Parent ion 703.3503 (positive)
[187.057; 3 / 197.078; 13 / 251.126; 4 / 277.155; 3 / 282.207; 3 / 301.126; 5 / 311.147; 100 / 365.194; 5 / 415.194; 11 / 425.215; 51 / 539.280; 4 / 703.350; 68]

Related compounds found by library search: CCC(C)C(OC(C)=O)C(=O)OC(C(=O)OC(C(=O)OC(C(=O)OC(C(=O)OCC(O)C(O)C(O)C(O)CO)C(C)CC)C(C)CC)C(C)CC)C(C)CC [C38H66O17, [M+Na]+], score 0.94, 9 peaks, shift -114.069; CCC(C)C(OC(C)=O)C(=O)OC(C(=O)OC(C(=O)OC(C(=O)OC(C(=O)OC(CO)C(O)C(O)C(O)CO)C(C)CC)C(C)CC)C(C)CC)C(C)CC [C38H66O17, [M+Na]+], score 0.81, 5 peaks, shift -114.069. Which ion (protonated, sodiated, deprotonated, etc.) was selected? [M+Na]+. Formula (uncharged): C32H56O15. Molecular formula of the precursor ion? C32H56NaO15+. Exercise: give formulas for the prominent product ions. 425.215 C20H34NaO8+, 415.194 C18H32NaO9+, 311.147 C14H24NaO6+, 301.126 C12H22NaO7+, 197.078 C8H14NaO4+. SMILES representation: CCC(C)C(OC(C)=O)C(=O)OC(C(=O)OC(C(=O)OC(C(=O)OCC(O)C(O)C(O)C(O)CO)C(C)CC)C(C)CC)C(C)CC. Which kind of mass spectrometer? Orbitrap ID-X, MSn scans merged into one pseudo-MS2. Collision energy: NCE 20/40/45/60 merged.
